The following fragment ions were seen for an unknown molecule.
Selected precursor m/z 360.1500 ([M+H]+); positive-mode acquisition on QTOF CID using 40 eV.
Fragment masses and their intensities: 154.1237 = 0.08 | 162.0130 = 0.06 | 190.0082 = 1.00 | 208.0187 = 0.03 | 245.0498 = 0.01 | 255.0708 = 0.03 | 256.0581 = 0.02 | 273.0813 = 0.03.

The [M+H]+ assignment implies a neutral mass of 360.1500 - 1.0073 = 359.1427 Da.
Mass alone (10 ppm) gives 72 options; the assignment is C17H21N5O2S, error +3.1 ppm, RDBE 10.
Given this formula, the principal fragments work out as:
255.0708 C13H11N4S+, loss of C4H11NO2
190.0082 C8H4N3OS+, loss of C9H18N2O
162.0130 C7H4N3S+, loss of C10H18N2O2
154.1237 C9H16NO+, loss of C8H6N4OS
Which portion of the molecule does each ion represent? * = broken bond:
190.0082 *C(=O)c1csc(-c2cnccn2)n1
162.0130 *c1csc(-c2cnccn2)n1
154.1237 *CCC(C(*)C)N1CCOCC1
Structure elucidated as CC1C(N2CCOCC2)CCN1C(=O)c1csc(-c2cnccn2)n1; its formula is C17H21N5O2S.
